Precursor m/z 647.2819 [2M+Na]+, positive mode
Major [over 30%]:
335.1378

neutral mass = 312.1474
formula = C18H20N2O3
instrument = Bruker timsTOF Pro 2
collision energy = 20 eV
ccs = 253.1
